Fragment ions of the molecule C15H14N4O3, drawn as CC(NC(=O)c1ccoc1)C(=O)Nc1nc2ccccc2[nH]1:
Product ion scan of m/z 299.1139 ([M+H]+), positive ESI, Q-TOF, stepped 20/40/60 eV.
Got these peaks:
BEGIN PEAKS
299.115: 4 C15H15N4O3+
166.051: 2 C8H8NO3+
160.088: 5 C9H10N3+
138.056: 8 C7H8NO2+
134.072: 100 C7H8N3+
95.014: 37 C5H3O2+
92.051: 5 C6H6N+
END PEAKS
